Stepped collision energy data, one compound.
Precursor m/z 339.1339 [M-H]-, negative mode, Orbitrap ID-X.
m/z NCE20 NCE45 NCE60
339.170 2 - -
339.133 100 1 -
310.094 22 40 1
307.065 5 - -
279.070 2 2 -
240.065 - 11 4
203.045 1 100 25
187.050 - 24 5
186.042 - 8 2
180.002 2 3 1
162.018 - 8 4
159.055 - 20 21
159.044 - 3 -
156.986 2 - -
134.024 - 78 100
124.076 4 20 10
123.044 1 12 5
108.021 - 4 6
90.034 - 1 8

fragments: 310.094 C17H14N2O4-; 203.045 C10H7N2O3-; 187.050 C10H7N2O2-; 159.055 C9H7N2O-; 123.044 C7H7O2-
formula: C19H20N2O4
smiles: CCOc1ccc(-c2n[nH]c(C)c2Oc2cccc(OC)c2)c(O)c1
